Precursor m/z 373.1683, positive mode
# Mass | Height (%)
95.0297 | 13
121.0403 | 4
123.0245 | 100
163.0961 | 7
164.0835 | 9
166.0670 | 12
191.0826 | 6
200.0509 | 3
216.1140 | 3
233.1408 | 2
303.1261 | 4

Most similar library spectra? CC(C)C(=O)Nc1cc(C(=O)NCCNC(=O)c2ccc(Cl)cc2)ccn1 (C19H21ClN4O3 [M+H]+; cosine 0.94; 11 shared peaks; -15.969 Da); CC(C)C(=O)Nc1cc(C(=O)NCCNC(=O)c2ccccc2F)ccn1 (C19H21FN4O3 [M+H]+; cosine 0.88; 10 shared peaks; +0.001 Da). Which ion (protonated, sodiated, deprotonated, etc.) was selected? [M+H]+. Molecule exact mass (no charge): 372.1598. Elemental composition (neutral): C19H21FN4O3. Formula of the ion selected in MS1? C19H22FN4O3+. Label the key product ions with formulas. 303.1261 C15H16FN4O2+, 166.0670 C9H9FNO+, 163.0961 C8H11N4+, 123.0245 C7H4FO+, 95.0297 C6H4F+. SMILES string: CC(C)C(=O)Nc1cc(C(=O)NCCNC(=O)c2ccc(F)cc2)ccn1. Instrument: Bruker timsTOF Pro 2. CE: 40 eV. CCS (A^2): 196.4.
